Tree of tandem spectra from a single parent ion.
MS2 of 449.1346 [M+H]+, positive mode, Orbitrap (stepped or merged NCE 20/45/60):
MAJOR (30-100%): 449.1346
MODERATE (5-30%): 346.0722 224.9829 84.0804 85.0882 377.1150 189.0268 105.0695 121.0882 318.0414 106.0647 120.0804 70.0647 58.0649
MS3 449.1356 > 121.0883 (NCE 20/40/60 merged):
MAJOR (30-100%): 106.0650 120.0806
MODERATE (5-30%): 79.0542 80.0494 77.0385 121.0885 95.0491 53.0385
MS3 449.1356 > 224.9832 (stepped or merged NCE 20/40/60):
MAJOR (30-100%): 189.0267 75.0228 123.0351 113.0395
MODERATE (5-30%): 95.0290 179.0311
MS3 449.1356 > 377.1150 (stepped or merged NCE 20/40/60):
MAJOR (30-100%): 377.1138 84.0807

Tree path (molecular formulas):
C19H24F3N2O5S+ -(C11H13F3NO5S)-> C8H11N+
C19H24F3N2O5S+ -(C12H20N2O2)-> C7H4F3O3S+
C19H24F3N2O5S+ -(C3H4O2)-> C16H20F3N2O3S+
1. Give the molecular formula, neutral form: C19H23F3N2O5S
2. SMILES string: CC1OC2(CC3CCC(C2)N3S(=O)(=O)c2ccc(OC(F)(F)F)cc2)CN(C)C1=O
